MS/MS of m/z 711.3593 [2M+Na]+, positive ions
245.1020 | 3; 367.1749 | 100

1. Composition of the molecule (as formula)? C18H24N4O3
2. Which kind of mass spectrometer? Bruker timsTOF Pro 2
3. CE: 60 eV
4. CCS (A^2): 263.5
